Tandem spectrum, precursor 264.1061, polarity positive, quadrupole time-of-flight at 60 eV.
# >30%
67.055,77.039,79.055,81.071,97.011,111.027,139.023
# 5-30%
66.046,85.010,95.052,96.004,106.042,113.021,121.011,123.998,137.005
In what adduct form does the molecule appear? [M+H-H2O]+. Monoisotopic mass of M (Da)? 281.1086. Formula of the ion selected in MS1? C14H18NO2S+. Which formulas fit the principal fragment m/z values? 139.023 C7H7OS+, 111.027 C6H7S+, 81.071 C6H9+, 79.055 C6H7+, 77.039 C6H5+. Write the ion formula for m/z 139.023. C7H7OS+. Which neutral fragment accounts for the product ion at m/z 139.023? C7H11NO. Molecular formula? C14H19NO3S. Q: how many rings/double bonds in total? 6. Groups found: carboxylic acid; amide; thiophene. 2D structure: CCc1ccsc1C(=O)NC1CCCCC1C(=O)O.
